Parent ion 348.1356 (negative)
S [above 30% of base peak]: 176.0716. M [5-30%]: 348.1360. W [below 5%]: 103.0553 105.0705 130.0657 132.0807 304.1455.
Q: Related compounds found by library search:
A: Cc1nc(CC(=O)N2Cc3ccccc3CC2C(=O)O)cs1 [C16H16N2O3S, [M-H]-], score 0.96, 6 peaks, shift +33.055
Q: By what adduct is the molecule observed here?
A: [M-H]-
Q: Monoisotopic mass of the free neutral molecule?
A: 349.1426
Q: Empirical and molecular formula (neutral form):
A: C20H19N3O3
Q: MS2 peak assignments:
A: 176.0716 C10H10NO2-; 105.0705 C8H9-
Q: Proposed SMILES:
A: Cn1nc(CC(=O)N2Cc3ccccc3CC2C(=O)O)c2ccccc21
Q: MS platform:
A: Bruker timsTOF Pro 2
Q: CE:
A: stepped 20/40/60 eV
Q: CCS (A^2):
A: 189.1
